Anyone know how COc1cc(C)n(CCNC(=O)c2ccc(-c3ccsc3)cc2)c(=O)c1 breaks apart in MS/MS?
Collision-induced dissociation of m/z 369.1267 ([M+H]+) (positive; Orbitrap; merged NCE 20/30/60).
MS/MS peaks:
    115.0540 4%
    140.0705 4%
    159.0261 4%
    166.0862 7%
    187.0210 65%
    230.0635 100%
    369.1266 14%
